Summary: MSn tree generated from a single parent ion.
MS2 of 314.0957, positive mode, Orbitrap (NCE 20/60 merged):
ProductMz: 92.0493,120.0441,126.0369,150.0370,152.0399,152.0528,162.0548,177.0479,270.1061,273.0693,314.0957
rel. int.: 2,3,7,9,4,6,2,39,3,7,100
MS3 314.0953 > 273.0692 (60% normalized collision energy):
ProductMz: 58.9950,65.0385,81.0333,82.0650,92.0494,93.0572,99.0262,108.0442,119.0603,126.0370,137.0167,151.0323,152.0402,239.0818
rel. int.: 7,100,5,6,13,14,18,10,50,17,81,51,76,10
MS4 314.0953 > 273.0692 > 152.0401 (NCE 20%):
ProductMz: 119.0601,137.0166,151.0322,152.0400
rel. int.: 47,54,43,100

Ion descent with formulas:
C16H16N3O2S+ -(C2H3N)-> C14H13N2O2S+
1. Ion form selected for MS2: [M+H]+
2. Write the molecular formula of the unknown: C16H15N3O2S
3. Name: 4-[(2,5,6-trimethylthieno[2,3-d]pyrimidin-4-yl)amino]benzoic acid
4. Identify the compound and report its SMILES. Cc1nc(Nc2ccc(C(=O)O)cc2)c2c(C)c(C)sc2n1
